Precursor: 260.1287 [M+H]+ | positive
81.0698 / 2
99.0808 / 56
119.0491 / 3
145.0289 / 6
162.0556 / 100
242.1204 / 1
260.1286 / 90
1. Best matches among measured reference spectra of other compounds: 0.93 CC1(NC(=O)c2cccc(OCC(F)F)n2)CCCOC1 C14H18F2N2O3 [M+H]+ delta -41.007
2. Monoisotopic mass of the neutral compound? 259.1208
3. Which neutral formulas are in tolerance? C8H17N7OS (-0.4 ppm), C6H19FN5O3P (+1.8 ppm), C15H17NO3 (+2.2 ppm), C8H14FN7O2 (+8.2 ppm); 13 CHNOPSFCl formulas within 10 ppm
4. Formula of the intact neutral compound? C15H17NO3
5. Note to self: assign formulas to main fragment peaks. 162.0556 C9H8NO2+; 145.0289 C9H5O2+; 99.0808 C6H11O+
6. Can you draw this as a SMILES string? CC1(NC(=O)c2cc3ccccc3o2)CCCOC1
7. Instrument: Bruker timsTOF Pro 2
8. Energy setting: 20 eV
9. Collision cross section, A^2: 159.1
